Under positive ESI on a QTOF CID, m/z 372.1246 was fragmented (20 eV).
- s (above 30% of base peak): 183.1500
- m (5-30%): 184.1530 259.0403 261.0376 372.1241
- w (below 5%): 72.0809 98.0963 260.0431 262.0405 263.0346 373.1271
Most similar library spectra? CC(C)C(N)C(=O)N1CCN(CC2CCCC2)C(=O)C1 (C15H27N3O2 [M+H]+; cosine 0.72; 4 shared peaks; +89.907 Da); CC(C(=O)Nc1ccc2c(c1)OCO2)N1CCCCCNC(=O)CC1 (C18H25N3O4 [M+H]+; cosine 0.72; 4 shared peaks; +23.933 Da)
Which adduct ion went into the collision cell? [M+H]+
Anyone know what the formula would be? C17H23Cl2N3O2
For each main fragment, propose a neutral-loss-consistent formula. 259.0403 C11H13Cl2N2O+; 183.1500 C10H19N2O+
Name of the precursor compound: N-(2,5-dichlorophenyl)-2-{ethyl[2-oxo-2-(piperidin-1-yl)ethyl]amino}acetamide
Connectivity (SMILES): CCN(CC(=O)Nc1cc(Cl)ccc1Cl)CC(=O)N1CCCCC1
